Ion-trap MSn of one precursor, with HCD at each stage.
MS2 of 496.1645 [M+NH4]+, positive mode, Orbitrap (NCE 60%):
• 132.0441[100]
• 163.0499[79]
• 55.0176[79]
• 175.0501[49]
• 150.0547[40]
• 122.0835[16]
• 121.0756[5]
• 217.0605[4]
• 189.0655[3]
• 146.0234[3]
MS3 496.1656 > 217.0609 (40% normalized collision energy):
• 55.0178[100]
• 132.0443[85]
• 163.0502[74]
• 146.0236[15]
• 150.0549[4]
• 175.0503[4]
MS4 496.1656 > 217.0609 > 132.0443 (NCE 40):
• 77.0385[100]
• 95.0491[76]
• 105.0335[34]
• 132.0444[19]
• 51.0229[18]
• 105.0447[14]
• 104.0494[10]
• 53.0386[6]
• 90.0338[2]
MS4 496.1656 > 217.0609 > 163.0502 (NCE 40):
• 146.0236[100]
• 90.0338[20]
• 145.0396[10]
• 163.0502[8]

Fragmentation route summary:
C24H26N5O5S+ -(C13H17N3O2S)-> C11H9N2O3+ -(C3H3NO2)-> C8H6NO+
C24H26N5O5S+ -(C13H17N3O2S)-> C11H9N2O3+ -(C3H2O)-> C8H7N2O2+
- What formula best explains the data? C24H22N4O5S
- Propose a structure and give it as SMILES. Cc1ccc(NC(=O)CCn2c(=O)[nH]c(=O)c3ccccc32)cc1NS(=O)(=O)c1ccccc1
